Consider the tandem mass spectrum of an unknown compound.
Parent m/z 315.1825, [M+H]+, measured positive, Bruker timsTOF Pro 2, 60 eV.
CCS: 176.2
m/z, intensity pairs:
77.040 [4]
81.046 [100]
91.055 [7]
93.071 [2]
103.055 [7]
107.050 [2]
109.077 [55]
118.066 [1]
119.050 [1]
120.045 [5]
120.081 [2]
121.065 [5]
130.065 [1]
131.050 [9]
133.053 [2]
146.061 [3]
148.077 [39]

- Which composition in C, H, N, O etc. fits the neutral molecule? C17H22N4O2
- What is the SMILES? CCn1cc(CN(C)C(=O)C2NCCOc3ccccc32)cn1
